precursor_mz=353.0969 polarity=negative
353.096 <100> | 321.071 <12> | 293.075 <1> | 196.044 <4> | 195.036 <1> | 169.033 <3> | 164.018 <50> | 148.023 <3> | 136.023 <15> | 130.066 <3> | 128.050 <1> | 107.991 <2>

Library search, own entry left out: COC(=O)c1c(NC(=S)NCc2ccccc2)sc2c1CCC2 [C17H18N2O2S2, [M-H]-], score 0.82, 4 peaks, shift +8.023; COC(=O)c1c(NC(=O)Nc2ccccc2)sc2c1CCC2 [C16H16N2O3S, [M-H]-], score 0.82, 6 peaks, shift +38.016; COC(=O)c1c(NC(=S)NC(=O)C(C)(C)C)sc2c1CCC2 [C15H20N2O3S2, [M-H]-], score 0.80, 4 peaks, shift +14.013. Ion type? [M-H]-. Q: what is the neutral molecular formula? C19H18N2O3S. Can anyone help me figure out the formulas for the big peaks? 321.071 C18H13N2O2S-, 196.044 C9H10NO2S-, 169.033 C8H9O2S-, 164.018 C8H6NOS-, 136.023 C7H6NS-. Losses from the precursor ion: CH4O (methanol) to 321.071. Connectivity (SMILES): COC(=O)c1c(NC(=O)Cc2c[nH]c3ccccc23)sc2c1CCC2. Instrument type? Bruker timsTOF Pro 2. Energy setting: 20/40/60 eV combined. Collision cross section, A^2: 181.7.
